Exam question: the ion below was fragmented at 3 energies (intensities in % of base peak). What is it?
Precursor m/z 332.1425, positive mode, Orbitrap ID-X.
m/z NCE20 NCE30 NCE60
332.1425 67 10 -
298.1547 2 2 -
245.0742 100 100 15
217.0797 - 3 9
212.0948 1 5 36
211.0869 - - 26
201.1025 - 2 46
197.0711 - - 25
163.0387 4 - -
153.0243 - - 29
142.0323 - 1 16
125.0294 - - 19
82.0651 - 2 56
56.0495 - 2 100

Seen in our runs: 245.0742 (C13H13N2OS+) tops the low-energy scan, 56.0495 (C3H6N+) tops the high-energy scan.
adduct: [M+H]+
fragments: 245.0742 C13H13N2OS+; 201.1025 C12H13N2O+; 153.0243 C7H7NOS+; 142.0323 C6H8NOS+; 125.0294 C6H7NS+; 56.0495 C3H6N+
formula: C17H21N3O2S
smiles: Cc1c(CC(=S)N2CCOCC2)c(=O)n(-c2ccccc2)n1C
